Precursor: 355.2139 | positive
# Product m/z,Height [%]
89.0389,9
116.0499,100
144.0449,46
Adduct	[M+H]+
Neutral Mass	354.2056
Candidate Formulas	C20H26N4O2 (+3.0 ppm), C16H31FO7 (+3.5 ppm), C10H30N10S2 (-8.5 ppm); 38 CHNOPSFCl formulas within 10 ppm
Formula	C20H26N4O2
Precursor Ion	C20H27N4O2+
Fragments	144.0449 C9H6NO+, 116.0499 C8H6N+
Smiles	O=C(NC1CCCCC1)N1CCN(C(=O)c2ccc3[nH]ccc3c2)CC1
Instrument	Bruker timsTOF Pro 2
Collision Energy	60 eV
Ccs	190.9
